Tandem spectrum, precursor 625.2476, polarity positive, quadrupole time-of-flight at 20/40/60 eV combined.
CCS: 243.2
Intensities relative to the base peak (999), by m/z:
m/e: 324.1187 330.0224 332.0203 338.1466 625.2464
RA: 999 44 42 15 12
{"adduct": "[2M+Na]+", "neutral_mass": "301.1290", "formula": "C15H18F3NO2", "precursor_ion": "C30H36F6N2NaO4+"}
